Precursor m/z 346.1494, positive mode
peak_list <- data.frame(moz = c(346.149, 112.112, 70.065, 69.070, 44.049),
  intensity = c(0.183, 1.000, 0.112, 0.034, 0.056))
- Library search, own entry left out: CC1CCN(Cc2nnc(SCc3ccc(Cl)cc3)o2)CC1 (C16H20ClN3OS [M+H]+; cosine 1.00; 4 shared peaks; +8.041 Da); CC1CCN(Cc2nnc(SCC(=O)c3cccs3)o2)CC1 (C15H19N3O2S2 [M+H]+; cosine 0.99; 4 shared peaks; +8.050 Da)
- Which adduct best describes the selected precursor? [M+H]+
- Which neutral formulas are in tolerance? C17H20FN5S (-0.6 ppm), C15H22F2N3O2P (+1.0 ppm), C14H18F3N5O2 (+2.5 ppm), C14H21F2N5OS (-4.0 ppm), C16H19N5O4 (-4.6 ppm); 29 CHNOPSFCl formulas within 5 ppm
- what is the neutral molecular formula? C17H20FN5S
- Predicted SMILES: CC1CCN(Cc2nnc3n2N=C(c2ccc(F)cc2)CS3)CC1
- Instrument: Orbitrap ID-X
- Energy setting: merged NCE 20/30/60
